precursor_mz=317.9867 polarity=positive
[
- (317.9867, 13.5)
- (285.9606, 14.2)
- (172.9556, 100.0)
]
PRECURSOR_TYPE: [M+H]+. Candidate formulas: C11H9Cl2N3O2S (+0.5 ppm), C11H6Cl2F5N (-1.0 ppm), C9H7F4NO3S2 (-2.9 ppm), C7H7ClF3N5S2 (+3.4 ppm); 31 CHNOPSFCl formulas within 5 ppm. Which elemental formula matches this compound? C11H9Cl2N3O2S. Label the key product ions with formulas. 285.9606 C10H6Cl2N3OS+, 172.9556 C7H3Cl2O+. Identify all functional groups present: amide; methoxy; benzene ring; aryl chloride. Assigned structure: COCc1nnc(NC(=O)c2c(Cl)cccc2Cl)s1. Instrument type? Orbitrap ID-X. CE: 20% (normalized).
